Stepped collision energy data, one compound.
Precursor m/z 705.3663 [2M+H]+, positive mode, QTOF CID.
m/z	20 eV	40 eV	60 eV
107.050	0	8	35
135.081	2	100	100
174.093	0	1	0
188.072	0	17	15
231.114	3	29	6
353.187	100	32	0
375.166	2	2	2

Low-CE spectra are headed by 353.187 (C21H25N2O3+); high-CE spectra are headed by 135.081 (C9H11O+).
Q: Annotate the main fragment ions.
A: 353.187 C21H25N2O3+, 231.114 C13H15N2O2+, 188.072 C11H10NO2+, 135.081 C9H11O+, 107.050 C7H7O+
Q: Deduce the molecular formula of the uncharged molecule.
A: C21H24N2O3
Q: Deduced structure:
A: C1CCN(c2cccc(C(=O)N(C)Cc3ccc(OCC)cc3)c2)C1=O
